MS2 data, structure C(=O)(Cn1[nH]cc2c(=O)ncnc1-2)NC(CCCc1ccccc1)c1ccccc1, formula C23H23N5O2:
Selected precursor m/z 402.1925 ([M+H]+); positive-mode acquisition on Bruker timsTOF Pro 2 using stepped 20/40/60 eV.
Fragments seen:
Masse 91.0546, Int. 23 / Masse 115.0549, Int. 2 / Masse 116.0625, Int. 4 / Masse 117.0701, Int. 5 / Masse 129.0701, Int. 4 / Masse 131.0860, Int. 100 / Masse 137.0461, Int. 5 / Masse 149.0462, Int. 11 / Masse 194.0677, Int. 29
CCS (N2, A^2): 287.7
